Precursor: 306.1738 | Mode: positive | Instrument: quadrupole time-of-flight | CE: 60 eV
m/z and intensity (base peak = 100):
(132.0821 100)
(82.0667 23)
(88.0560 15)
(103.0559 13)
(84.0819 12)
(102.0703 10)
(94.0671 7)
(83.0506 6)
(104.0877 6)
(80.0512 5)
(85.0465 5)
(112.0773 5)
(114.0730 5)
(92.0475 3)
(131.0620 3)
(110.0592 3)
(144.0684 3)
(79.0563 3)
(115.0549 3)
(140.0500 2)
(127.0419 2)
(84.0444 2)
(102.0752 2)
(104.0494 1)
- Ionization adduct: [M+H]+
- State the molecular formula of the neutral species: C15H20FN5O
- Candidate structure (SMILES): Cc1cccc(C)c1-n1nnnc1CN1CC(F)CC1CO
